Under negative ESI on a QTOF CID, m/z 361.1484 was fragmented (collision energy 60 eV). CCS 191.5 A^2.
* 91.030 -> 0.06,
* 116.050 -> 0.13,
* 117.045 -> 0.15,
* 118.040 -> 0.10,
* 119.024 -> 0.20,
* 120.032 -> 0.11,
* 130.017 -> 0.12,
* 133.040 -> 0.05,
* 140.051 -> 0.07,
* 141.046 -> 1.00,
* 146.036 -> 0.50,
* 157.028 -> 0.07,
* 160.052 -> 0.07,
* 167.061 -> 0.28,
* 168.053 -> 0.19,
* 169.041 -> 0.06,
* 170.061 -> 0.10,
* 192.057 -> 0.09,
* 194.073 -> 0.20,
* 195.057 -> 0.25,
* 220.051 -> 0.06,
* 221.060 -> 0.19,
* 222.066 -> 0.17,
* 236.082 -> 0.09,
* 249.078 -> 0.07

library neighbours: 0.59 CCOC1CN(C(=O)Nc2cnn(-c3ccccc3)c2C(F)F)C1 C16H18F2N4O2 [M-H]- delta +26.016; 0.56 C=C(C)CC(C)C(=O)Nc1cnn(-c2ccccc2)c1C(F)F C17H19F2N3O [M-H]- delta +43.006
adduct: [M-H]-
formula: C18H20F2N4O2
fragments: 222.066 C13H8N3O-; 194.073 C12H8N3-; 192.057 C12H6N3-; 141.046 C9H5N2-; 120.032 C6H4N2O-
smiles: O=C(Nc1cnn(-c2ccccc2)c1C(F)F)C1CN(C2CCOC2)C1
